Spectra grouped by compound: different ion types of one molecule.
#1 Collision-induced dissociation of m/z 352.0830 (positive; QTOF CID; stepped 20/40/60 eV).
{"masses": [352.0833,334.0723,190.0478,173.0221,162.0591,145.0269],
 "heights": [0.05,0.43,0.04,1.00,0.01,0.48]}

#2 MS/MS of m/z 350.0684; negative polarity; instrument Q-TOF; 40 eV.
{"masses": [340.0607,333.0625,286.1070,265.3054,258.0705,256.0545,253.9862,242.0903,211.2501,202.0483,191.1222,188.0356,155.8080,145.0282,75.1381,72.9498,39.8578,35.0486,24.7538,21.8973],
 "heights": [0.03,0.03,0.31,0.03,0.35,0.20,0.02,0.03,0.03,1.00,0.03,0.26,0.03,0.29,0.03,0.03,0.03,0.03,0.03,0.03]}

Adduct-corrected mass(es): 351.0757 from 352.0830 as [M+H]+; 351.0757 from 350.0684 as [M-H]-.
- What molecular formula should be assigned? C14H16F3NO4S
- Annotate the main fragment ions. from the [M+H]+ precursor, 334.0723 C14H15F3NO3S+; 190.0478 C8H7F3NO+; 145.0269 C7H4F3+
- Translate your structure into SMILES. O=C(NCC1(O)CCS(=O)(=O)CC1)c1cccc(C(F)(F)F)c1
